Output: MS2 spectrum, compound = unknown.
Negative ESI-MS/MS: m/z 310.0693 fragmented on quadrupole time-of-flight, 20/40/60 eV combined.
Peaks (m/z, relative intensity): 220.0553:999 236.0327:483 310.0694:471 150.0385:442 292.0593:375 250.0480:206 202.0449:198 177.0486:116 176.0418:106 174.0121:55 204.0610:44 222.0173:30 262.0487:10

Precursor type [M-H]-; M(neutral) = 310.0693 + 1.0073 = 311.0766 Da.
Of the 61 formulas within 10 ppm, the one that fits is C13H17N3O2S2 (+1.1 ppm, RDBE 7).
Fragment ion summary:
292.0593 C13H14N3OS2-, loss of water (H2O)
250.0480 C11H12N3S2-, loss of C2H4O2
236.0327 C10H10N3S2-, loss of C3H6O2 (methyl acetate or propionic acid)
204.0610 C10H10N3S-, loss of C3H6O2S
202.0449 C10H8N3S-, loss of C3H8O2S
176.0418 C9H8N2S-, loss of C4H8NO2S
174.0121 C8H4N3S-, loss of C5H12O2S
Explained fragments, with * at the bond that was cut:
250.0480 *CSc1nc(N)c2c3c(sc2n1)CCCC3
236.0327 *Sc1nc(N)c2c3c(sc2n1)CCCC3
204.0610 *c1nc(N)c2c3c(sc2n1)CCCC3
202.0449 *c1nc(N)c2c3c(sc2n1)CCCC3
The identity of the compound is OC(CO)CSc1nc(N)c2c3c(sc2n1)CCCC3, formula C13H17N3O2S2.
